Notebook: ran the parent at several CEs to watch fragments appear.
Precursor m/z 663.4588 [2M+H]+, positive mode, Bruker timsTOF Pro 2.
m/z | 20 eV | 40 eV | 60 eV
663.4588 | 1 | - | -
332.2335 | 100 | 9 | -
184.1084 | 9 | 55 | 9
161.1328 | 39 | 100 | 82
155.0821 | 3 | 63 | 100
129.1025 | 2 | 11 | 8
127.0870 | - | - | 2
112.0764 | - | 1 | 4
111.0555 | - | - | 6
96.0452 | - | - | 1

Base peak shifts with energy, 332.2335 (C19H30N3O2+) first, then 155.0821 (C7H11N2O2+) at the top of the ramp.
Give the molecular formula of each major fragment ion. 332.2335 C19H30N3O2+; 184.1084 C8H14N3O2+; 161.1328 C12H17+; 155.0821 C7H11N2O2+; 129.1025 C6H13N2O+. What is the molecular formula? C19H29N3O2. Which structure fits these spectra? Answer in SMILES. Cc1c(C)c(C)c(CNC(=O)NC2CCC(=O)N(C)C2)c(C)c1C.
